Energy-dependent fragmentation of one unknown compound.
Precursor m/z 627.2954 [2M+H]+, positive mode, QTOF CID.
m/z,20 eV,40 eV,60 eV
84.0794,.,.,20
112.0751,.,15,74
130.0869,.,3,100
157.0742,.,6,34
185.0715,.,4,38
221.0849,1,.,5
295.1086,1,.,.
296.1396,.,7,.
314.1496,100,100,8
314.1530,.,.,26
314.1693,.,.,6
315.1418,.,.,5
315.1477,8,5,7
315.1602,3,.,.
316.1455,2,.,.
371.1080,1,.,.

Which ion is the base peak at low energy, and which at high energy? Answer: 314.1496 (C17H20N3O3+) and 130.0869 (C6H12NO2+), respectively.
1. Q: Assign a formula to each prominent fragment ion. 314.1496 C17H20N3O3+; 185.0715 C11H9N2O+; 157.0742 C10H9N2+; 130.0869 C6H12NO2+; 112.0751 C6H10NO+; 84.0794 C5H10N+
2. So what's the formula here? C17H19N3O3
3. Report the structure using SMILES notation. O=C(O)C1CCN(C(=O)Cc2ccc(-n3cccn3)cc2)CC1
